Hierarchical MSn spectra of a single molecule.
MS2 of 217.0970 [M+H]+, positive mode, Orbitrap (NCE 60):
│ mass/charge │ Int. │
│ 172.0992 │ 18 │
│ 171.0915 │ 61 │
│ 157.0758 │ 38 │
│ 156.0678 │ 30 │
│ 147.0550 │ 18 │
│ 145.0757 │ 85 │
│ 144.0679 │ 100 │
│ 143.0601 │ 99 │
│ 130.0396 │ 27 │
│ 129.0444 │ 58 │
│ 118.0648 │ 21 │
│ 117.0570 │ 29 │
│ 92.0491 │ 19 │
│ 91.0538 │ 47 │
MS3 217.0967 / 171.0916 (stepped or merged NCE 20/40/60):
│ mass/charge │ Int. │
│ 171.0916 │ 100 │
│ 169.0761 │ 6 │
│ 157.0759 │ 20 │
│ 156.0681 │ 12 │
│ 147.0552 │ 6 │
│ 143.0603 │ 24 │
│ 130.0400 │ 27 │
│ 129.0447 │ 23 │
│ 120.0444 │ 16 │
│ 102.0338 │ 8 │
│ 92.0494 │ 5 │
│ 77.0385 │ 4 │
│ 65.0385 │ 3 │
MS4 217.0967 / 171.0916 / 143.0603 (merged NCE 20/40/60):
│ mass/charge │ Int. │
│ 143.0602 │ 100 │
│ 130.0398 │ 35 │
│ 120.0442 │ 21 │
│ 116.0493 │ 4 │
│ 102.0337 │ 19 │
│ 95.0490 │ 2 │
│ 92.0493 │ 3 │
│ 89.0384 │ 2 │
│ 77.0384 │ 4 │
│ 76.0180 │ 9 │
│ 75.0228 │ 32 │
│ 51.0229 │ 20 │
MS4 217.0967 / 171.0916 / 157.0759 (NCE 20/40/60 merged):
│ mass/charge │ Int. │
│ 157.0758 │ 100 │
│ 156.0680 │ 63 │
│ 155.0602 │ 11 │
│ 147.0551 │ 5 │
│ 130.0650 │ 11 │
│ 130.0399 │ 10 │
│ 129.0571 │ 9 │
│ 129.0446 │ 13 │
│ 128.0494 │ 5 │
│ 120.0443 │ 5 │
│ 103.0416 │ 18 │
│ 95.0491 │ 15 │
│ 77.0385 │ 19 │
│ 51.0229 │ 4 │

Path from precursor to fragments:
C12H13N2O2+, minus CH2O2 gives C11H11N2+, minus C2H4 gives C9H7N2+
C12H13N2O2+, minus CH2O2 gives C11H11N2+, minus CH2 gives C10H9N2+
FORMULA	C12H12N2O2
SMILES	c12ccccc1nc(CC(C)C(=O)O)cn2
